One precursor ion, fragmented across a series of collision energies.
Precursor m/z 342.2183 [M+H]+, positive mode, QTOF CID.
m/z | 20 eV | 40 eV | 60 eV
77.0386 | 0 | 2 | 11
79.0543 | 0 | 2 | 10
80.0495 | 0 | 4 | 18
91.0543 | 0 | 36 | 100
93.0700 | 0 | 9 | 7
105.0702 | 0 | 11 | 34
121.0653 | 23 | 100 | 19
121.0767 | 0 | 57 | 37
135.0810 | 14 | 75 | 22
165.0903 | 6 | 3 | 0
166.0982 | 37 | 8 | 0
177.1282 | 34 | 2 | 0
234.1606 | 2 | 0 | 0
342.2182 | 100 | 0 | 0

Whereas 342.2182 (C20H28N3O2+) is the most intense fragment under gentle conditions, 91.0543 (C7H7+) prevails under harsh ones.
fragments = 177.1282 C12H17O+; 166.0982 C8H12N3O+; 121.0767 C7H9N2+; 121.0653 C8H9O+; 105.0702 C8H9+; 91.0543 C7H7+; 80.0495 C5H6N+; 79.0543 C6H7+
formula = C20H27N3O2
smiles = c1cccc(C(NC(=O)N(C)Cc2ccncc2)C(C)(C)C)c1OC
